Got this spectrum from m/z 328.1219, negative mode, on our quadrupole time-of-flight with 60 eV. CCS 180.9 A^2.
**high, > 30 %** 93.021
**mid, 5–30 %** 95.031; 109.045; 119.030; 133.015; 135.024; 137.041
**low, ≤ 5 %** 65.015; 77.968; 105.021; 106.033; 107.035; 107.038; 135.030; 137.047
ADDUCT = [M-H]-
CANDIDATE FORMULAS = C16H16FN5O2 (+1.1 ppm), C19H15N5O (+4.6 ppm), C16H21F2NO2S (+9.3 ppm); 44 CHNOPSFCl formulas within 10 ppm
FORMULA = C16H16FN5O2
FRAGMENTS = 137.041 C8H6FO-, 95.031 C6H4F-, 93.021 C3HN4-
SMILES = CC1CN(C(=O)Cn2cnc(C#N)n2)CC(c2ccc(F)cc2)O1
